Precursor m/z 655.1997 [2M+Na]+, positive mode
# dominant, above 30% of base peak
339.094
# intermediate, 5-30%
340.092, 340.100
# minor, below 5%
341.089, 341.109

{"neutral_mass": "316.1046", "formula": "C17H17FN2OS", "instrument": "Bruker timsTOF Pro 2", "collision_energy": "60 eV", "ccs": "246.8"}
